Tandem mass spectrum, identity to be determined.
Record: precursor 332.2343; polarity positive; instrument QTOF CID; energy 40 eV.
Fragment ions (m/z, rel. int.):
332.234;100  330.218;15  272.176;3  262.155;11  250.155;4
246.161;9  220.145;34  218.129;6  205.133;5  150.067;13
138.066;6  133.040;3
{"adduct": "[M+H]+", "neutral_mass": "331.2260", "precursor_ion": "C19H30N3O2+", "fragments": "262.155 C14H20N3O2+, 246.161 C14H20N3O+, 220.145 C12H18N3O+, 218.129 C12H16N3O+, 150.067 C7H8N3O+", "formula": "C19H29N3O2", "rdbe": "7", "groups": "amide, aniline nitrogen, pyridine, piperidine", "smiles": "CC1CCCN(c2cc(C(=O)NC3CC(C)OC(C)C3)ccn2)C1", "name": "N-(2,6-dimethyloxan-4-yl)-2-(3-methylpiperidin-1-yl)pyridine-4-carboxamide"}
